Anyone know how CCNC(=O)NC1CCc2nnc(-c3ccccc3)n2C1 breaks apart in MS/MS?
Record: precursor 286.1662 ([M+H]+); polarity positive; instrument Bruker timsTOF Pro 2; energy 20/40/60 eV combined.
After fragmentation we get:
**MINOR [below 5%]** 146.072; 196.088
**MODERATE [5-30%]** 104.050; 159.080; 172.088; 215.130
**MAJOR [above 30% of base peak]** 198.104; 241.110; 286.168
